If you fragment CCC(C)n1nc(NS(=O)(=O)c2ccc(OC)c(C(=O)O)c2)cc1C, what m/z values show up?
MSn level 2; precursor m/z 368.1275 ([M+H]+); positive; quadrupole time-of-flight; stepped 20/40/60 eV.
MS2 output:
97.064/10 | 134.037/16 "C3H8N3OS+" | 199.007/8 "C8H7O4S+" | 215.070/10 | 228.078/8 | 294.055/68 "C12H12N3O4S+" | 312.065/30 "C12H14N3O5S+" | 368.129/100 "C16H22N3O5S+"
CCS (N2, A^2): 182.4
